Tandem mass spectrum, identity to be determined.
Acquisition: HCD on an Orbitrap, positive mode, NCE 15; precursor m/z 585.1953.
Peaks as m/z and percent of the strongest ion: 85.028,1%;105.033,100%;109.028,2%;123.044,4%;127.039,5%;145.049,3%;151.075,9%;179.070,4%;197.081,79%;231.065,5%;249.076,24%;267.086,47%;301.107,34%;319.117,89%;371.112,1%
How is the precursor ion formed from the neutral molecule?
[M+H]+
What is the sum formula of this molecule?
C30H32O12
So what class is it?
Prenol lipids
What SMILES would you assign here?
CC12CC(O)C3CC1(OC1OC(COC(=O)c4ccccc4)C(O)C(O)C1O)C3(COC(=O)c1ccccc1)C(=O)O2
State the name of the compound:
Benzoylalbiflorin
